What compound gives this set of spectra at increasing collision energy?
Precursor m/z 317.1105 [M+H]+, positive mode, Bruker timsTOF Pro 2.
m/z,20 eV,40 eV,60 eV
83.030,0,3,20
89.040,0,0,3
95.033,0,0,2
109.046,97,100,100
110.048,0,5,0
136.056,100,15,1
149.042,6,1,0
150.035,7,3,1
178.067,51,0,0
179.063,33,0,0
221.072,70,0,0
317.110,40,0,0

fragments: 221.072 C11H10FN2O2+; 136.056 C8H7FN+
formula: C17H14F2N2O2
smiles: O=C1CC(c2ccc(F)cc2)NC(=O)N1Cc1ccccc1F
name: 6-(4-fluorophenyl)-3-[(2-fluorophenyl)methyl]-1,3-diazinane-2,4-dione
